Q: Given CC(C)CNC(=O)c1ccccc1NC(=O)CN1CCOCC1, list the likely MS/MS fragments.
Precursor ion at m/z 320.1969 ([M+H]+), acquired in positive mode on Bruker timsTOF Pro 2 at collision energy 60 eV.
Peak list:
70.0655:10.8
72.0810:5.3
100.0761:100.0
CCS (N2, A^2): 183.1
